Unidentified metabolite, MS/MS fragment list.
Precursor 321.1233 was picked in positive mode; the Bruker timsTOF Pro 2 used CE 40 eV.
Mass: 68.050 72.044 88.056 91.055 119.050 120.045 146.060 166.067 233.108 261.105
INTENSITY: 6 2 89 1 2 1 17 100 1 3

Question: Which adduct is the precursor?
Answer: [M+H]+
Question: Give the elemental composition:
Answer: C14H16F4N2O2
Question: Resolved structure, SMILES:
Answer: O=C(NCCOc1ccccc1C(F)(F)F)C1CC(F)CN1
Question: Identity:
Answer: (2R,4S)-4-fluoro-N-{2-[2-(trifluoromethyl)phenoxy]ethyl}pyrrolidine-2-carboxamide
